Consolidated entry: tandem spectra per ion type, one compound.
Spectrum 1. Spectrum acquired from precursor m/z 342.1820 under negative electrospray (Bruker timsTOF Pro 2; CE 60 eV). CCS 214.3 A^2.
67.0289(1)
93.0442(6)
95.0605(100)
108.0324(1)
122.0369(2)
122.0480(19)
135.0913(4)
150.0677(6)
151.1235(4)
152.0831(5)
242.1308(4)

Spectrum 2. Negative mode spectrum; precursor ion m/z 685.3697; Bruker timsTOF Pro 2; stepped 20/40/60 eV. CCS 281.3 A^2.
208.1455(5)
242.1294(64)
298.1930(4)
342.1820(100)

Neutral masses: 343.1893 from 342.1820 as [M-H]-, 343.1885 from 685.3697 as [2M-H]-.
1. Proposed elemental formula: C19H25N3O3
2. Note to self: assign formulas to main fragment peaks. from the [M-H]- precursor, 152.0831 C7H10N3O-, 150.0677 C7H8N3O-, 122.0480 C6H6N2O-, 95.0605 C5H7N2-, 93.0442 C5H5N2-
3. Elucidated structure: CCc1c(C(=O)N(C)Cc2ccc(C(=O)O)cc2)cnn1C(C)(C)C
